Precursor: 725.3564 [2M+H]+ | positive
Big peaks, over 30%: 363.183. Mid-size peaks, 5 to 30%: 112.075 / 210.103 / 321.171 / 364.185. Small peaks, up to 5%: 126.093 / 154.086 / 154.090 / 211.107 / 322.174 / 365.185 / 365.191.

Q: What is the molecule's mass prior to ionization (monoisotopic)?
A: 362.1743
Q: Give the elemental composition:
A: C21H22N4O2
Q: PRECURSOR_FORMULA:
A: C42H45N8O4+
Q: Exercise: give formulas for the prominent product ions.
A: 363.183 C21H23N4O2+, 321.171 C19H21N4O+, 210.103 C13H12N3+, 154.086 C8H12NO2+, 112.075 C6H10NO+
Q: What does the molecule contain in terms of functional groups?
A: amide; benzene ring; piperidine; imidazole
Q: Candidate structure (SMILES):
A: CC(=O)N1CCCC(C(=O)Nc2cccc(-c3nc4ccccc4[nH]3)c2)C1
Q: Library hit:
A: 1-acetyl-N-[3-(1H-1,3-benzodiazol-2-yl)phenyl]piperidine-3-carboxamide
Q: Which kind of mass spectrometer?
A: Bruker timsTOF Pro 2
Q: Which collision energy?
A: 60 eV
Q: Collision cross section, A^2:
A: 253.4
